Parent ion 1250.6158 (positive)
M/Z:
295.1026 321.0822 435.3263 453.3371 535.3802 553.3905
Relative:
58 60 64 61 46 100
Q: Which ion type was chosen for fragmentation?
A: [M+NH4]+
Q: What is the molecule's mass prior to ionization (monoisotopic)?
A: 1232.5826
Q: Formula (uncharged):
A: C59H92O27
Q: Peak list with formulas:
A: 553.3905 C35H53O5+; 321.0822 C12H17O10+; 295.1026 C11H19O9+
Q: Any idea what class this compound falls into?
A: Lipids and lipid-like molecules > Prenol lipids > Terpene glycosides
Q: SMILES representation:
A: CC=C(C)C(=O)OC1C(OC(C)=O)C2(CO)C(CC1(C)C)C1=CCC3C4(C)CCC(OC5OC(C(=O)O)C(O)C(OC6OCC(O)C(OC7OCC(O)C(O)C7O)C6O)C5OC5OC(CO)C(O)C(O)C5O)C(C)(C)C4CCC3(C)C1(C)C(O)C2O
Q: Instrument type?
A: Orbitrap ID-X
Q: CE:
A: NCE 15
